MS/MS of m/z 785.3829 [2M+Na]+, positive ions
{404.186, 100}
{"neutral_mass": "381.1965", "formula": "C21H24FN5O", "precursor_ion": "C42H48F2N10NaO2+", "fragments": "404.186 C21H24FN5NaO+", "instrument": "Bruker timsTOF Pro 2", "collision_energy": "40 eV", "ccs": "279.5"}
